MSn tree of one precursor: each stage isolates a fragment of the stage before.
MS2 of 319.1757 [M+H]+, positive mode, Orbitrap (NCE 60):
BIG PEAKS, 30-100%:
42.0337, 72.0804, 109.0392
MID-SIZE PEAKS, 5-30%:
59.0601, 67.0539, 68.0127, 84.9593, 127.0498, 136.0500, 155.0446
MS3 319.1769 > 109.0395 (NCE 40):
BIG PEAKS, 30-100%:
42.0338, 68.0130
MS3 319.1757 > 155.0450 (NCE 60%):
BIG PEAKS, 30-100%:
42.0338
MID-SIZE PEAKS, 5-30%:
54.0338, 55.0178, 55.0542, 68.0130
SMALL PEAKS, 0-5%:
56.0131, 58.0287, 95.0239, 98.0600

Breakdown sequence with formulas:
C16H23N4O3+ -(C11H18N2O2)-> C5H5N2O+
Formula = C16H22N4O3
Smiles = COc1cc(C(=O)N2CCCC(C(=O)N3CCCC3)C2)ncn1
